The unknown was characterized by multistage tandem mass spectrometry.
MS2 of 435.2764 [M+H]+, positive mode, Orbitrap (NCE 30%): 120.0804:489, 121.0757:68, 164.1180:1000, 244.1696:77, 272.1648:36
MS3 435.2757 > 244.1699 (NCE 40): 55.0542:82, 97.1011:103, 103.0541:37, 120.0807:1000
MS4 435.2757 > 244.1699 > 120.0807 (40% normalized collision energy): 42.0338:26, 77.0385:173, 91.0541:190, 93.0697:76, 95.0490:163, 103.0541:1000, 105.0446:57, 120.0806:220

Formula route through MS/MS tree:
C26H35N4O2+ -(C10H13N3O)-> C16H22NO+ -(C8H12O)-> C8H10N+
Anyone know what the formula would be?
C26H34N4O2
Deduced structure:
O=C(CC1CCCCC1)NC(Cc1ccccc1)C(=O)N1CCN(c2ccccn2)CC1
Name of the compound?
2-CYCLOHEXYL-N-{1-OXO-3-PHENYL-1-[4-(PYRIDIN-2-YL)PIPERAZIN-1-YL]PROPAN-2-YL}ACETAMIDE
